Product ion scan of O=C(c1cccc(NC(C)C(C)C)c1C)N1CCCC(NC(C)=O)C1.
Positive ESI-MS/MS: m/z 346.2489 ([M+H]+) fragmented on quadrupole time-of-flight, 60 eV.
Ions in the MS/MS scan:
(106.066,100) C7H8N+,
(79.055,47),
(77.039,28) C6H5+,
(118.066,23) C8H8N+,
(146.097,22) C10H12N+,
(133.090,17) C9H11N+,
(134.061,16) C8H8NO+,
(134.097,16) C9H12N+
Collision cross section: 182.9
